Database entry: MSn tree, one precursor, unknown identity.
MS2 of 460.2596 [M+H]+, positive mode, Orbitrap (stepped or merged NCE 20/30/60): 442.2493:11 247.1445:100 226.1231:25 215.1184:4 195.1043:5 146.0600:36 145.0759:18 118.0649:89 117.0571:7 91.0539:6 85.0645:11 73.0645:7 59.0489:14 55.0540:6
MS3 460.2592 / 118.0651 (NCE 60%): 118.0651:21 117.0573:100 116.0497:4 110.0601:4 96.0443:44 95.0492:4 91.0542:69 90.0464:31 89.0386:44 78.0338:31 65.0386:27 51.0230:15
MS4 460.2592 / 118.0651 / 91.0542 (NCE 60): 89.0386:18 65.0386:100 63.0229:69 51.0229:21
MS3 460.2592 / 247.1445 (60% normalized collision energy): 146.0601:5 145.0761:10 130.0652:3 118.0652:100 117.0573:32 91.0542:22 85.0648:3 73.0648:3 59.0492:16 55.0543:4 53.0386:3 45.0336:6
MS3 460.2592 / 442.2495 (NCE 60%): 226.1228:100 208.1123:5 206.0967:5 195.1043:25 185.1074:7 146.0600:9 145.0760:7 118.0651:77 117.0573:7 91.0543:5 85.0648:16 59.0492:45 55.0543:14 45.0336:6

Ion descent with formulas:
C28H34N3O3+, minus C20H26N2O3 gives C8H8N+, minus CHN gives C7H7+
C28H34N3O3+, minus C14H15NO gives C14H19N2O2+
C28H34N3O3+, minus H2O gives C28H32N3O2+
Molecular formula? C28H33N3O3
Structure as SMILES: COCc1ccc(-c2ccc(N(CC(N)C(C)OC)C(=O)C3CC3c3ccccn3)cc2)cc1
